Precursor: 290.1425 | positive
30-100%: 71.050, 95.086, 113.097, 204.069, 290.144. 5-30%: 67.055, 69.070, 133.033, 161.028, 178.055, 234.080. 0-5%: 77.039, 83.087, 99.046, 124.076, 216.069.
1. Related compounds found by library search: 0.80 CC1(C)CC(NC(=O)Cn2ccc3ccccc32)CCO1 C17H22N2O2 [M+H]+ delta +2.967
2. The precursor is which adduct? [M+H]+
3. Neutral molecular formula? C13H23NO4S
4. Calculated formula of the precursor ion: C13H24NO4S+
5. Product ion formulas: 204.069 C8H14NO3S+, 133.033 C5H9O2S+, 113.097 C7H13O+, 95.086 C7H11+, 71.050 C4H7O+
6. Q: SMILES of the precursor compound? CC1(C)CC(NC(=O)C2(S(C)(=O)=O)CCC2)CCO1
7. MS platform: Bruker timsTOF Pro 2
8. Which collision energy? 20/40/60 eV combined
9. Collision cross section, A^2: 160.3
